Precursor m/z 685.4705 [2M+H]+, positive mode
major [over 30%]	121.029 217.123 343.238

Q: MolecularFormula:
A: C21H30N2O2
Q: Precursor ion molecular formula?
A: C42H61N4O4+
Q: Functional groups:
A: amide, secondary amine, benzene ring, pyrrolidine
Q: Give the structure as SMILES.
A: O=C(c1ccc(OCC2CCCCC2)cc1)N1CCC2CCC(C1)N2
Q: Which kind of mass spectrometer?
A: Bruker timsTOF Pro 2
Q: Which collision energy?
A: 60 eV
Q: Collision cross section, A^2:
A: 285.3
